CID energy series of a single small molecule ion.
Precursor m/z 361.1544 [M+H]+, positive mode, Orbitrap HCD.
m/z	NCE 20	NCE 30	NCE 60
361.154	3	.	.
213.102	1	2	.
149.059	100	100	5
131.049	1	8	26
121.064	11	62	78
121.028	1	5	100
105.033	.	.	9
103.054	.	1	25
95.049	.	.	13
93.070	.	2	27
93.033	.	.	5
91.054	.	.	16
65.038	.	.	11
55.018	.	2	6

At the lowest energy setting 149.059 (C9H9O2+) is the base peak; at the highest, 121.028 (C7H5O2+) is.
Which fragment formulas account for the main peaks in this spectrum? 149.059 C9H9O2+, 131.049 C9H7O+, 121.064 C8H9O+, 121.028 C7H5O2+, 103.054 C8H7+, 95.049 C6H7O+, 93.070 C7H9+, 91.054 C7H7+. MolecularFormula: C22H20N2O3. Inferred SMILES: CCOc1ccccc1C(=O)Nc1cccc(NC(=O)c2ccccc2)c1.
